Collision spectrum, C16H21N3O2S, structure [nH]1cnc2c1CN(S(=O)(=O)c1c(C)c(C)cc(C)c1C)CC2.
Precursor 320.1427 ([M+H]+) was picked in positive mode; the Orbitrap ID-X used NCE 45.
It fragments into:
94.052(80)
95.060(15)
96.068(11)
105.070(5)
122.071(16)
123.079(18)
133.101(100)
151.112(30)
161.107(11)
227.155(10)
256.181(3)
320.143(10)
